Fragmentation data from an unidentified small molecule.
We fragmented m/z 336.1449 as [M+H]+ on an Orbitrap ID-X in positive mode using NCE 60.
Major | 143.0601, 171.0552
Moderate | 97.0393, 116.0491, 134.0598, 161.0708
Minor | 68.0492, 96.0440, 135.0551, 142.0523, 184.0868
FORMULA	C18H17N5O2
SMILES	c1(OC2CCN(C(=O)c3cccc(-n4cccn4)c3)C2)ncccn1
